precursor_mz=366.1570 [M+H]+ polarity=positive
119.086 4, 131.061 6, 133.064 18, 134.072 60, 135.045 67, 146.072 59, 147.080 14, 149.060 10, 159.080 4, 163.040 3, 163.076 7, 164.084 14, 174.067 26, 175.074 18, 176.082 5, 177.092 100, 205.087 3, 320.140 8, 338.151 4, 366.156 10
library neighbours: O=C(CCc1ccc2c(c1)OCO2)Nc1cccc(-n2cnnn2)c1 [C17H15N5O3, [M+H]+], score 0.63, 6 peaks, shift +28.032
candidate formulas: C15H28Cl2F3NO (-0.8 ppm), C19H19N5O3 (+2.6 ppm), C13H27ClF3N3OS (-5.0 ppm), C18H23NO7 (+6.2 ppm), C14H27F4NOS2 (+7.4 ppm); 72 CHNOPSFCl formulas within 10 ppm
formula: C19H19N5O3
smiles: c1ccc(-n2cnnn2)cc1NC(=O)COc1cccc2c1OC(C)(C)C2
instrument: Bruker timsTOF Pro 2
collision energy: 20 eV
ccs: 198.9
